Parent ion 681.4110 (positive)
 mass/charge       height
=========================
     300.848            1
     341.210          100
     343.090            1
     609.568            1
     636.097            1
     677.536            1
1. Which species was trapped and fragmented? [2M+H]+
2. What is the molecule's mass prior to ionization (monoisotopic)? 340.2012
3. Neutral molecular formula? C18H24N6O
4. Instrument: Bruker timsTOF Pro 2
5. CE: 40 eV
6. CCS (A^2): 287.7
